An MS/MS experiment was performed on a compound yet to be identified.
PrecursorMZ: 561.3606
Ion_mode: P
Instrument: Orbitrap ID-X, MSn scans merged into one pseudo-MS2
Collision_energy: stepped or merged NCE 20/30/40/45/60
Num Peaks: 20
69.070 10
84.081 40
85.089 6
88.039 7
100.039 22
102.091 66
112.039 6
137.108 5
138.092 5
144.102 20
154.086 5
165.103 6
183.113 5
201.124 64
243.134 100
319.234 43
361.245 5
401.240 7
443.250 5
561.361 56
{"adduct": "[M+H]+", "formula": "C25H48N6O8", "smiles": "CC(=O)N(O)CCCCCNC(=O)CCC(=O)N(O)CCCCCNC(=O)CCC(=O)N(O)CCCCCN", "name": "deferoxamine", "main_genus": "Streptomyces"}
